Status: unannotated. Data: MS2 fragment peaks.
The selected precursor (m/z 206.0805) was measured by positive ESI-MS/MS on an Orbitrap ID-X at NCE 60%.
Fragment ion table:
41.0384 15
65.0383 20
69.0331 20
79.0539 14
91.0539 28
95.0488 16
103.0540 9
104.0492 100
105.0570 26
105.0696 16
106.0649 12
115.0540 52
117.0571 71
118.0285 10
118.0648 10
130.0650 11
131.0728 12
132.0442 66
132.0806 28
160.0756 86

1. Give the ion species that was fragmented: [M+H]+
2. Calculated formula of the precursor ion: C11H12NO3+
3. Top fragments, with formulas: 160.0756 C10H10NO+; 132.0442 C8H6NO+; 117.0571 C8H7N+; 115.0540 C9H7+; 104.0492 C7H6N+
4. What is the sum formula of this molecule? C11H11NO3
5. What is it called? 3-(2-oxopyrrolidin-1-yl)benzoic acid
6. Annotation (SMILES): O=C(O)c1cccc(N2CCCC2=O)c1
